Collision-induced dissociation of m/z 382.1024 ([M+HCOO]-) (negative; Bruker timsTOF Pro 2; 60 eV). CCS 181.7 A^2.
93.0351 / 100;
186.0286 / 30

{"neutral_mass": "337.1038", "formula": "C16H14F3N3O2", "fragments": "186.0286 C7H3F3N3-, 93.0351 C6H5O-", "smiles": "OC(COc1ccccc1)Cn1nc(C(F)(F)F)c2cnccc21", "name": "1-phenoxy-3-[3-(trifluoromethyl)-1H-pyrazolo[4,3-c]pyridin-1-yl]propan-2-ol"}
